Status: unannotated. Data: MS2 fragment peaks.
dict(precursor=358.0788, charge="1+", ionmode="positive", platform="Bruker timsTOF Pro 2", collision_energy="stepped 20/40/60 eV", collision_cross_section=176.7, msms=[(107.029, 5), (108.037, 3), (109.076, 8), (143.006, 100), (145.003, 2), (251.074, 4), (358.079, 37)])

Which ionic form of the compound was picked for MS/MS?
[M+H]+
Neutral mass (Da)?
357.0714
What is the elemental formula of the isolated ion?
C15H18ClFN3O2S+
Major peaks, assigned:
143.006 C7H5ClF+; 109.076 C6H9N2+; 107.029 C7H4F+
Fragment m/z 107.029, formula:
C7H4F+
Precursor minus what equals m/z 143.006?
C8H13N3O2S
Anyone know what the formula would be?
C15H17ClFN3O2S
Double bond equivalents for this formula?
8
Does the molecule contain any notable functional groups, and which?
tertiary amine; benzene ring; pyrazole; aryl fluoride; aryl chloride
Write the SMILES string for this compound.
Cn1cc(C2CS(=O)(=O)CCN2Cc2c(F)cccc2Cl)cn1
